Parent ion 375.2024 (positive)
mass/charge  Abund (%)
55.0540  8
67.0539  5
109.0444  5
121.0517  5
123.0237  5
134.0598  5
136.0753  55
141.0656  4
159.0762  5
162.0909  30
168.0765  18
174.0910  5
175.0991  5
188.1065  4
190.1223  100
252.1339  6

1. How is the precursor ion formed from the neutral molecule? [M+H]+
2. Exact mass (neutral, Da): 374.1954
3. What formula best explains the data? C19H26N4O4
4. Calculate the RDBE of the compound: 9
5. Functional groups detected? amide; imide; methoxy; aniline nitrogen; urea; benzene ring; piperidine
6. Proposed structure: COc1ccccc1N1CCC(NC(=O)CN2C(=O)NC(C)(C)C2=O)CC1
7. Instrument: Orbitrap ID-X
8. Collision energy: 45% (normalized)
